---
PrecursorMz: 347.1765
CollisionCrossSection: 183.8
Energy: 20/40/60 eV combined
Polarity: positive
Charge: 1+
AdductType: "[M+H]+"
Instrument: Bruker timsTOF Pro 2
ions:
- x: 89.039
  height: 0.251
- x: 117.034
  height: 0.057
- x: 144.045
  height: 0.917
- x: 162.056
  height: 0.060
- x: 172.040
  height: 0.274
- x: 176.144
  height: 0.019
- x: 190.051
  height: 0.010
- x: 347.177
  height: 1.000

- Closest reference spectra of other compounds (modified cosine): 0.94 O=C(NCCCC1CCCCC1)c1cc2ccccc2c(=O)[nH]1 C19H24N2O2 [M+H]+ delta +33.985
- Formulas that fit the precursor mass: C14H24ClFN6O (+2.3 ppm), C22H22N2O2 (+3.2 ppm), C14H23F5N2O2 (+3.6 ppm); 53 CHNOPSFCl formulas within 10 ppm
- Give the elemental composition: C22H22N2O2
- Resolved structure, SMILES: O=C(c1cc2ccccc2c(=O)[nH]1)N1CCCC(c2ccccc2)CC1
